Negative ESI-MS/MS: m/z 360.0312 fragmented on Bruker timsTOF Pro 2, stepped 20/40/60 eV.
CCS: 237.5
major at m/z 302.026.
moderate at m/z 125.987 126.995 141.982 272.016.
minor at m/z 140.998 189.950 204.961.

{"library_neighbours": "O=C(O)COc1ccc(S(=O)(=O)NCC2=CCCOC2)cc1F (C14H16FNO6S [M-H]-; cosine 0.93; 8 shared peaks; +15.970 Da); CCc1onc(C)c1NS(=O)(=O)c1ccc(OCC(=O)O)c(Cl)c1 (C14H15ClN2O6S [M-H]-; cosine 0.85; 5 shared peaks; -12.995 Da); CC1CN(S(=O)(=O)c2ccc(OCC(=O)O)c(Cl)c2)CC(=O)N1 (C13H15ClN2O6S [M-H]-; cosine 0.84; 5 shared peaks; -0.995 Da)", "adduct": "[M-H]-", "candidate_formulas": "C14H16ClNO6S (-0.6 ppm), C18H7F4NO3 (+6.3 ppm), C10H18Cl2N3O5P (+6.5 ppm); 143 CHNOPSFCl formulas within 10 ppm", "formula": "C14H16ClNO6S", "smiles": "c1(Cl)cc(S(=O)(=O)NCC2=CCCOC2)ccc1OCC(=O)O", "name": "2-(2-chloro-4-{[(5,6-dihydro-2H-pyran-3-yl)methyl]sulfamoyl}phenoxy)acetic acid"}
